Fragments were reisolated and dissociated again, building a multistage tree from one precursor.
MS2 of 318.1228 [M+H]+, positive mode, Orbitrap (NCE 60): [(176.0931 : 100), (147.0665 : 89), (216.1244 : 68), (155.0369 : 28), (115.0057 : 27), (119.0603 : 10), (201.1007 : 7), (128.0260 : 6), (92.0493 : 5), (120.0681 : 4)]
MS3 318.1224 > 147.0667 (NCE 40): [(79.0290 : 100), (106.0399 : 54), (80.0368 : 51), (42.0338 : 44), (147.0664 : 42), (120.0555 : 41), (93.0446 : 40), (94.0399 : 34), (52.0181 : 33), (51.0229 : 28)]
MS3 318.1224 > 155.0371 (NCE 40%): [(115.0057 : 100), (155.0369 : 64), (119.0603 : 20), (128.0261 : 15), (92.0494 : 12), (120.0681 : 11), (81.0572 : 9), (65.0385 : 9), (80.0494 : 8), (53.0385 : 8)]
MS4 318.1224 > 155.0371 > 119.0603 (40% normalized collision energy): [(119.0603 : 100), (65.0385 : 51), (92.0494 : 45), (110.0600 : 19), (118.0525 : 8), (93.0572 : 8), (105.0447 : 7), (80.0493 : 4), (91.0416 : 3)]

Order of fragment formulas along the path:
C14H17ClN7+ -(C7H10ClN3)-> C7H7N4+
C14H17ClN7+ -(C7H9N5)-> C7H8ClN2+ -(ClH)-> C7H7N2+
What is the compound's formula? C14H16ClN7. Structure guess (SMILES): Cc1nc(N2CC(Cn3cc(Cl)cn3)C2)c2cnn(C)c2n1.
